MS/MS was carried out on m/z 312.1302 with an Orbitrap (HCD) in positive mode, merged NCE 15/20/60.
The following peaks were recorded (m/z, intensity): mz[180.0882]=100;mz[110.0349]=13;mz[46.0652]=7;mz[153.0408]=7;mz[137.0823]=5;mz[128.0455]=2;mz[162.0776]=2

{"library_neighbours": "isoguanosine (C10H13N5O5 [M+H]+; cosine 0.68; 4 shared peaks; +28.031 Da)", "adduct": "[M+H]+", "formula": "C12H17N5O5", "fragments": "180.0882 C7H10N5O+, 46.0652 C2H8N+", "neutral_losses": "C5H8O4 (an anhydropentose) to 180.0882", "rdbe": "7", "class": "Nucleosides, nucleotides, and analogues > Purine nucleosides", "np_class": "Carbohydrates / Nucleosides / Purine nucleos(t)ides", "smiles": "CN(C)c1nc(=O)c2ncn(C3OC(CO)C(O)C3O)c2[nH]1", "name": "N,N-Dimethylguanosine", "reported_from": "Lactobacillus acidophilus"}
